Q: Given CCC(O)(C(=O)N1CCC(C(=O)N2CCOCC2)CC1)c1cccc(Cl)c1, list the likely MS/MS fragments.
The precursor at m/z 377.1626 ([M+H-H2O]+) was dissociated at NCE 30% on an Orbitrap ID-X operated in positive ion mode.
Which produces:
x=88.0756 y=6
x=112.0756 y=15
x=116.0622 y=3
x=151.0308 y=100
x=179.0258 y=36
x=197.1283 y=9
x=199.1440 y=19
x=377.1624 y=4
